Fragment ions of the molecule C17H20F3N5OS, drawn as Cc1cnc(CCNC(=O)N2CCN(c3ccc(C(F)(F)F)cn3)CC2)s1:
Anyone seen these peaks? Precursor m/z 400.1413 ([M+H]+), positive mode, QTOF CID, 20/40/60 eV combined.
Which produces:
tall [over 30%]:
169.044,232.107 [C10H13F3N3+],126.038 [C6H8NS+]
medium [5 to 30%]:
189.064 [C8H8F3N2+],400.143 [C17H21F3N5OS+]
short [up to 5%]:
73.011,113.030,215.080 [C10H10F3N2+]
